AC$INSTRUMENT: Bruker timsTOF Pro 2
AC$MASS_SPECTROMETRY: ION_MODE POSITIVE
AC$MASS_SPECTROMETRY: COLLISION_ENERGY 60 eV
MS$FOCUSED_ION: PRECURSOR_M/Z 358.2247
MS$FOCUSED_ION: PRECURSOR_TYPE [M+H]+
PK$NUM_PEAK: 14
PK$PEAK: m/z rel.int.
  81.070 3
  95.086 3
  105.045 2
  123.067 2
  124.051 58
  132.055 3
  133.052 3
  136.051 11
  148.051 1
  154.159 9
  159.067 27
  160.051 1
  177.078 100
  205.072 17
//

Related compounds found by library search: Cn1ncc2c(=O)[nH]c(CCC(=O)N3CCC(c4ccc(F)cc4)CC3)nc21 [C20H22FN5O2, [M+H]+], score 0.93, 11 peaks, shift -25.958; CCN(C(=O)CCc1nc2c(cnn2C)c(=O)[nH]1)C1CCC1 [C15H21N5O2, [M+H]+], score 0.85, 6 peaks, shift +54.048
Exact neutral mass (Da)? 357.2165
Identify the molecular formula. C19H27N5O2
Functional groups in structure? amide, pyrrolidine, pyrazole, pyrimidine
Predicted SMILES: c12nc(CCC(=O)N3CCC(C4CCCCC4)C3)[nH]c(=O)c1cnn2C
Identity: 6-[3-(3-cyclohexylpyrrolidin-1-yl)-3-oxopropyl]-1-methyl-1H,4H,5H-pyrazolo[3,4-d]pyrimidin-4-one
